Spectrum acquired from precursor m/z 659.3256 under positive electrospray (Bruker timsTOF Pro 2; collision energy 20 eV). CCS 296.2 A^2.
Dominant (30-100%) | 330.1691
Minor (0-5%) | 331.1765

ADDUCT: [2M+H]+
FORMULA: C15H19N7O2
RDBE: 10
